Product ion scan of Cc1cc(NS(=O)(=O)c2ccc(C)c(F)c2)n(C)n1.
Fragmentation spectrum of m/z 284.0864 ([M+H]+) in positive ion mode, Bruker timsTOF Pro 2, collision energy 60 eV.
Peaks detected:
MINOR	66.034,69.045,109.045
MODERATE	93.045
MAJOR	83.060,110.072
Collision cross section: 162.7
